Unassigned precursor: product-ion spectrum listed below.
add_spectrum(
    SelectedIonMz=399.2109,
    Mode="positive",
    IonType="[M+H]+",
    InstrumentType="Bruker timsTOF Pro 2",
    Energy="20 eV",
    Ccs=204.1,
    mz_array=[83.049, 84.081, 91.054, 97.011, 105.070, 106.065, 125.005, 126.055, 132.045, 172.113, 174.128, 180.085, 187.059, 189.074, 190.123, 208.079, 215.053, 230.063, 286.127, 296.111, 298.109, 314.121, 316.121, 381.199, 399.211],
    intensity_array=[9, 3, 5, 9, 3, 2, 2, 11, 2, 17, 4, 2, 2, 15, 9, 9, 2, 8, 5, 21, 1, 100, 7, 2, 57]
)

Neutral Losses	C5H11N (piperidine) to 314.121
Diagnostic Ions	91.054 = benzyl/tropylium
Formula	C23H30N2O2S
Groups	amide, alcohol, tertiary amine, benzene ring, piperidine, thiophene
Smiles	O=C(c1ccc(CN2CCCCC2)s1)N(Cc1ccccc1)CC1(CO)CC1
